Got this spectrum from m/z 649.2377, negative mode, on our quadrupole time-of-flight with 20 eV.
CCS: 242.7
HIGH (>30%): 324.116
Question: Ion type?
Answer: [2M-H]-
Question: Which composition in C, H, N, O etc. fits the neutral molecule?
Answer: C18H16FN3O2
